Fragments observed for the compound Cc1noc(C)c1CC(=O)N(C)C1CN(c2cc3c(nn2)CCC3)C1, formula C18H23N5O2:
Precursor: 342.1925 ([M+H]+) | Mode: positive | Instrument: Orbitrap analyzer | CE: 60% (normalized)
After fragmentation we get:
• 44.050 (rel. int. 4)
• 68.049 (rel. int. 5)
• 70.065 (rel. int. 6)
• 92.049 (rel. int. 3)
• 110.060 (rel. int. 6)
• 119.060 (rel. int. 4)
• 121.076 (rel. int. 3)
• 136.087 (rel. int. 3)
• 146.071 (rel. int. 10)
• 147.092 (rel. int. 4)
• 148.087 (rel. int. 15)
• 162.103 (rel. int. 3)
• 174.103 (rel. int. 100)
• 192.113 (rel. int. 4)
• 199.098 (rel. int. 8)
• 227.129 (rel. int. 13)
